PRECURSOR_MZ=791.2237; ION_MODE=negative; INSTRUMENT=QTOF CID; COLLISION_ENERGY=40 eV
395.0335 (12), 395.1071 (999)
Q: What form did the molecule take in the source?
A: [2M-H]-
Q: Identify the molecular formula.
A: C21H20N2O4S
Q: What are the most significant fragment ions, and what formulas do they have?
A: 395.1071 C21H19N2O4S-
